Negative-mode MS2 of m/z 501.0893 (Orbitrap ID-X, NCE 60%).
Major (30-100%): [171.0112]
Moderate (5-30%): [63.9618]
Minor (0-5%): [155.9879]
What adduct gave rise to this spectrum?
[M+HCOO]-
Formula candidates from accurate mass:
C17H20ClF3N2O7 (0.0 ppm), C23H21ClN2O4S (+0.1 ppm), C30H17O3P (-1.0 ppm), C13H17Cl2F3N10O (-1.1 ppm), C11H21ClF4N8OS2 (+1.4 ppm); 191 CHNOPSFCl formulas within 5 ppm
Suggest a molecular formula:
C23H21ClN2O4S
Precursor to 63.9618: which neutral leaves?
C24H22ClN2O4
Functional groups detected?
amide, methoxy, aniline nitrogen, sulfonamide, benzene ring, aryl chloride
SMILES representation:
COc1ccc(S(=O)(=O)N2CCCc3cc(NC(=O)c4ccccc4Cl)ccc32)cc1
